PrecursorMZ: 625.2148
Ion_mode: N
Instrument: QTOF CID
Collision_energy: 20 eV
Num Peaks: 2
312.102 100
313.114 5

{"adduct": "[2M-H]-", "formula": "C13H19N3O4S", "rdbe": "6"}
